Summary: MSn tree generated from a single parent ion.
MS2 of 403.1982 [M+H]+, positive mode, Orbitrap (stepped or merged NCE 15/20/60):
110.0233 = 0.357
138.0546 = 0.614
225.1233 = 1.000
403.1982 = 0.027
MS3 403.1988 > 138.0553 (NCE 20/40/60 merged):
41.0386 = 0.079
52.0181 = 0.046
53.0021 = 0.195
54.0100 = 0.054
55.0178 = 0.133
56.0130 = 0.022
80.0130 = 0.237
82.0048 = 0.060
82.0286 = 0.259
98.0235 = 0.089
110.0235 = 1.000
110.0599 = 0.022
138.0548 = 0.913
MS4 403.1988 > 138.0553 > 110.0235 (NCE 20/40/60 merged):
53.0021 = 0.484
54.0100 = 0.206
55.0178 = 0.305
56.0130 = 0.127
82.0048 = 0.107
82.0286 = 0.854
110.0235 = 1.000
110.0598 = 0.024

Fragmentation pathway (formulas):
C20H27N4O5+ -(C13H19N3O3)-> C7H8NO2+ -(C2H4)-> C5H4NO2+
Write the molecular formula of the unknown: C20H26N4O5. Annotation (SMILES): Cc1cc(N2CC34C=CC(O3)C(C(=O)NCCCN3CCOCC3)C4C2=O)no1.
